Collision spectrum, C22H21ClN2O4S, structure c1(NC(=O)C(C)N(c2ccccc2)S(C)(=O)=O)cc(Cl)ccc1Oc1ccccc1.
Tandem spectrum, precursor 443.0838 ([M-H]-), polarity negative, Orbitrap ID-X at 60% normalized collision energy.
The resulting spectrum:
218.037: 100 C12H9ClNO-
63.962: 17 O2S-
78.985: 16 CH3O2S-
224.038: 11 C10H10NO3S-
170.027: 11 C7H8NO2S-
60.975: 7 CHOS-
93.001: 4
